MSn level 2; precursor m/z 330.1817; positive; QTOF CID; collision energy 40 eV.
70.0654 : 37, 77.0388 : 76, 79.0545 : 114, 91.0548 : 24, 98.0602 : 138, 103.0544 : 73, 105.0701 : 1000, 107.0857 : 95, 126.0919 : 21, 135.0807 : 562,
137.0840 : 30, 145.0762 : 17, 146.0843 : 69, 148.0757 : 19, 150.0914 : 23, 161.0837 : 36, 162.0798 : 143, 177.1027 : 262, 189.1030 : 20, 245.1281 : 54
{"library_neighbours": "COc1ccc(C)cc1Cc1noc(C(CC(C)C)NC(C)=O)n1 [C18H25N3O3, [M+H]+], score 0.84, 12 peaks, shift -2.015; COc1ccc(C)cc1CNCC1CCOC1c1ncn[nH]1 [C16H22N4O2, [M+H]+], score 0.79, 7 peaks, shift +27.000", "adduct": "[M+H]+", "formula": "C18H23N3O3", "rdbe": "9", "groups": "amide; methoxy; benzene ring; pyrrolidine", "smiles": "CCC(=O)N1CCC(c2nc(Cc3cc(C)ccc3OC)no2)C1"}
